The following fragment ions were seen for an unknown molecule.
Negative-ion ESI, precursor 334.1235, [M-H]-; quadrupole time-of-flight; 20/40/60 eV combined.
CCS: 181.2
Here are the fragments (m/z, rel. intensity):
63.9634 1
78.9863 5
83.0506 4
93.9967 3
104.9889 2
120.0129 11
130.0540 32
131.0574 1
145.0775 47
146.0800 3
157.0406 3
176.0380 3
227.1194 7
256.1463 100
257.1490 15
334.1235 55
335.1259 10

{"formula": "C16H21N3O3S", "groups": "amide, sulfonamide, benzene ring, indole, piperidine", "smiles": "Cn1ccc2ccc(NC(=O)C3CCCN(S(C)(=O)=O)C3)cc21", "name": "1-methanesulfonyl-N-(1-methyl-1H-indol-6-yl)piperidine-3-carboxamide"}
